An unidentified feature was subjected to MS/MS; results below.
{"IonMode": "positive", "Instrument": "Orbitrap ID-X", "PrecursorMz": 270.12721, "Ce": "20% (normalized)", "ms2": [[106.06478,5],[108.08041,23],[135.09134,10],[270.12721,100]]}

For [M+H]+ the neutral molecule weighs 270.12721 - 1.0073 = 269.1199.
Considering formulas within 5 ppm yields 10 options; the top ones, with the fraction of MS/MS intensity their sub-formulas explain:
C10H13F2N7 -0.4 ppm, 100%
C12H19N3O2S +0.5 ppm, 100%
C20H15N -1.9 ppm, 74%
C7H14F3N7O -4.7 ppm, 86%
Although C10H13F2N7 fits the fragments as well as C12H19N3O2S does, the formula is C12H19N3O2S (+0.5 ppm, RDBE 5).
The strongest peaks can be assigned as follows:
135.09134 C8H11N2+, loss of C4H9NO2S
108.08041 C7H10N+, loss of C5H10N2O2S
106.06478 C7H8N+, loss of C5H12N2O2S
Putative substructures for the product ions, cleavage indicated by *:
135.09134 *N(C)C(C)c1cccnc1
108.08041 *C(C)c1cccnc1
106.06478 *C(C)c1cccnc1
Structure: CC(c1cccnc1)N(C)S(=O)(=O)N1CCCC1 (C12H19N3O2S).
